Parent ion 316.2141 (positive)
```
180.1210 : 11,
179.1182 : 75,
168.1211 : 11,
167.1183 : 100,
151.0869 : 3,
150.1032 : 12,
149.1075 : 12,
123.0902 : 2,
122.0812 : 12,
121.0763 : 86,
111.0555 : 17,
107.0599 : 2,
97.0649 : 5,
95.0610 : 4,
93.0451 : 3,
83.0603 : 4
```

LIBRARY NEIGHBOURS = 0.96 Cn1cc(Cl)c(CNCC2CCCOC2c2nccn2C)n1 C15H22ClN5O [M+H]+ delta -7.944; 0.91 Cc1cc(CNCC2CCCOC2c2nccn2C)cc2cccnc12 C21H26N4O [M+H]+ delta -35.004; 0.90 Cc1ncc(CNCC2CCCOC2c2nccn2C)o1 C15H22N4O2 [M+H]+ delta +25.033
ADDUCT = [M+H]+
CANDIDATE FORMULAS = C17H25N5O (+2.9 ppm), C16H30ClN3O (-2.9 ppm), C11H27F2N5O3 (-4.4 ppm), C12H25F4N5 (+7.0 ppm), C16H29NO5 (+7.1 ppm); 10 CHNOPSFCl formulas within 10 ppm
FORMULA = C17H25N5O
PRECURSOR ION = C17H26N5O+
FRAGMENTS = 179.1182 C10H15N2O+, 167.1183 C9H15N2O+, 150.1032 C8H12N3+, 121.0763 C7H9N2+, 111.0555 C5H7N2O+
SMILES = Cc1nccnc1C(C)NCC1CCCOC1c1nccn1C
INSTRUMENT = Bruker timsTOF Pro 2
COLLISION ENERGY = 40 eV
CCS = 175.3
